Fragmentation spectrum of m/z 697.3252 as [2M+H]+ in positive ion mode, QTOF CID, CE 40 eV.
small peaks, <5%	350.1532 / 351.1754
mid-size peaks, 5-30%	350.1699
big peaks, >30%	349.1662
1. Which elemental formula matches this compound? C20H20N4O2
2. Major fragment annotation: 349.1662 C20H21N4O2+
